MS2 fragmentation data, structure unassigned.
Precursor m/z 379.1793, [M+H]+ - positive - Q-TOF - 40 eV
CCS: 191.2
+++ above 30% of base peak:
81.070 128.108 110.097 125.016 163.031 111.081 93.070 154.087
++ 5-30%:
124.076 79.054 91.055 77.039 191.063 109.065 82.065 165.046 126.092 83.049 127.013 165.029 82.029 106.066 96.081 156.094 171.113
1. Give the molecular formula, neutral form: C20H27ClN2O3
2. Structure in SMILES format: O=C(NCC1(c2cccc(Cl)c2)CCOCC1)N1CC(C2CCOC2)C1
